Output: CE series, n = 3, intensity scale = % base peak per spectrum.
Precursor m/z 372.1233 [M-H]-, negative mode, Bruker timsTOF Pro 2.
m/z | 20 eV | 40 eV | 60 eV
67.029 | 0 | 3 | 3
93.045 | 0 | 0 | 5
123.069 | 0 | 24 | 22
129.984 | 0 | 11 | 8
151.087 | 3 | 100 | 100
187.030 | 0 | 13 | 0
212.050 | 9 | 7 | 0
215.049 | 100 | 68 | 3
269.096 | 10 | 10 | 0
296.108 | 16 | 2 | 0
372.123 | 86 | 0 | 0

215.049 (C8H11N2O3S-) dominates at low energy and 151.087 (C8H11N2O-) at high energy.
Formula:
C15H23N3O6S
Library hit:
2-(methoxymethyl)-1-{[1-(oxan-4-yl)-1H-pyrazol-4-yl]sulfonyl}pyrrolidine-2-carboxylic acid
Structure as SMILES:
COCC1(C(=O)O)CCCN1S(=O)(=O)c1cnn(C2CCOCC2)c1
